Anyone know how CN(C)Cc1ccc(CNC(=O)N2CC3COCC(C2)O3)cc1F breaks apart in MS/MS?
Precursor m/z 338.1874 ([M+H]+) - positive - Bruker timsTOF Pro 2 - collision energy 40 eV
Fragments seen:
dominant, above 30% of base peak:
130.087 [C6H12NO2+]
intermediate, 5-30%:
128.071 [C6H10NO2+], 156.066 [C7H10NO3+]
minor, below 5%:
164.051 [C9H7FNO+]
